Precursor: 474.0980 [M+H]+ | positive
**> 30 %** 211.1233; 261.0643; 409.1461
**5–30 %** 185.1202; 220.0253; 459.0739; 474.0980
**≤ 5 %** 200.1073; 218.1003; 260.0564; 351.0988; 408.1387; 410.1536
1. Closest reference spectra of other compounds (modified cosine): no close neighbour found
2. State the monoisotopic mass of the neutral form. 473.0902
3. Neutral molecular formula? C22H23N3O3S3
4. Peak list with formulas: 459.0739 C21H21N3O3S3+
5. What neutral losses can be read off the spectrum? CH3 (a methyl radical) to 459.0739
6. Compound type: Benzenesulfonamides
7. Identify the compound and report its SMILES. N(c1ccc(S(=O)(=O)NC(C)=O)cc1)=c1ssc2c1-c1cc(C)ccc1N(C)C2(C)C
8. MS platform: Orbitrap ID-X
9. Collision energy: NCE 30%
